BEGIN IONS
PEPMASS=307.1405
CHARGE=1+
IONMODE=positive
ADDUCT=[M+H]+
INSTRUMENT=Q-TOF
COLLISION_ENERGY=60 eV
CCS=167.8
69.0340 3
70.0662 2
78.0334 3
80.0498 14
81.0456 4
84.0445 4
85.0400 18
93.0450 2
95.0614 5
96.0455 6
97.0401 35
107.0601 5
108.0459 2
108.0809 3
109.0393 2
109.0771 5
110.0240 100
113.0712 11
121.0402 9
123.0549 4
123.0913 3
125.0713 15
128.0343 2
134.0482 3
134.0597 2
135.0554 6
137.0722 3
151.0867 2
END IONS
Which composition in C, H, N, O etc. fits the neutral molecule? C14H18N4O4. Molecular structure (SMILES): CCn1cc(OC2COCC2NC(=O)c2nocc2C)cn1.
